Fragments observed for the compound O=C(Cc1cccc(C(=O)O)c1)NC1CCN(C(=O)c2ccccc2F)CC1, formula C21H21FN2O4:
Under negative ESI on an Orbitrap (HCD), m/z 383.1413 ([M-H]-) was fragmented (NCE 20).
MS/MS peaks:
strong (>30%): 383.141 [C21H20FN2O4-]
medium (5-30%): 135.045 [C8H7O2-] 91.055 [C7H7-]
weak (<5%): 339.151 [C20H20FN2O2-]
